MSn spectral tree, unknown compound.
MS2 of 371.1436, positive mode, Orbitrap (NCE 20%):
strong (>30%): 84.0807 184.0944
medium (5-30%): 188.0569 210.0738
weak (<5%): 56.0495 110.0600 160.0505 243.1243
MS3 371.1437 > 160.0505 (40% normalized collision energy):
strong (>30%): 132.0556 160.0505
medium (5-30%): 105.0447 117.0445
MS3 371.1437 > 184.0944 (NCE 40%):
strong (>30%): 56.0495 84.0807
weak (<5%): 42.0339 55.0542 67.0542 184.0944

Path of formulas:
C15H18F3N6O2+ -(C8H5N5O)-> C7H13F3NO+
ADDUCT: [M+H]+
FORMULA: C15H17F3N6O2
SMILES: O=C(Nc1ccc(-n2cnnn2)cc1)N1CCCC(OCC(F)(F)F)C1
